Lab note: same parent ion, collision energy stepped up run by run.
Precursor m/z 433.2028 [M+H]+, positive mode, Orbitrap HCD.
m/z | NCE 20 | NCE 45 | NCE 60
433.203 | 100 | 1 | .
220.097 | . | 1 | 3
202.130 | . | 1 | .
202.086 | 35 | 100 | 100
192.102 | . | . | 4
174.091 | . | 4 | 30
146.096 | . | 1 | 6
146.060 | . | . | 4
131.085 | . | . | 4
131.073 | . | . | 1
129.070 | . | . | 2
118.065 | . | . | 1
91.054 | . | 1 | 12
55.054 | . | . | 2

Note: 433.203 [C25H26FN4O2+] is the top peak at low CE, replaced by 202.086 [C12H12NO2+] once the energy is high.
1. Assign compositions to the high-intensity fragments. 202.086 C12H12NO2+, 174.091 C11H12NO+, 91.054 C7H7+
2. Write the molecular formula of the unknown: C25H25FN4O2
3. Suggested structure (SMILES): Cc1ccc(C(=O)N2CCCn3nc(-c4ccc(F)cc4)cc3C2)cc1N1CCCC1=O
